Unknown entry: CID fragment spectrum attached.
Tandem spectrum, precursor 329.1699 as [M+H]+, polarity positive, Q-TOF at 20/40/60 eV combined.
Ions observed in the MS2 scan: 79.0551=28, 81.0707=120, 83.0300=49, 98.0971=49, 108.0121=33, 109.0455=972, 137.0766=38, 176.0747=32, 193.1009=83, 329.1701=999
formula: C16H25FN2O2S
smiles: CC(Cc1ccccc1F)NCC1CCCC1NS(C)(=O)=O
